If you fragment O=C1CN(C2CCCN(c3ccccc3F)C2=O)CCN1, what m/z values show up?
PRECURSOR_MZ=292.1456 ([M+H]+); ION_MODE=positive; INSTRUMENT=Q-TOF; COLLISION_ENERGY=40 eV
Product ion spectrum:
82.066 (Intensität 8);
96.081 (Intensität 6);
100.064 (Intensität 4);
122.041 (Intensität 6);
125.108 (Intensität 23);
153.103 (Intensität 11);
162.072 (Intensität 6);
164.088 (Intensität 100);
176.088 (Intensität 4);
193.114 (Intensität 10);
205.114 (Intensität 10);
221.109 (Intensität 9)
Ion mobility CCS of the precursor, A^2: 167.8
